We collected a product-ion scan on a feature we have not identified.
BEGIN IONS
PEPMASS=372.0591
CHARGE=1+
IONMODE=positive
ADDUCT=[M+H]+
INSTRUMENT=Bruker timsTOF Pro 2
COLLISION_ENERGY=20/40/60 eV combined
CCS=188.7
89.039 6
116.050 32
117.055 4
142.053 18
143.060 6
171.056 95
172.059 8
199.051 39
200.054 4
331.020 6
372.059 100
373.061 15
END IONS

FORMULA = C16H13N5O2S2
SMILES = c1cc(=O)c(C(=O)Nc2nnc(SCC=C)s2)nn1-c1ccccc1
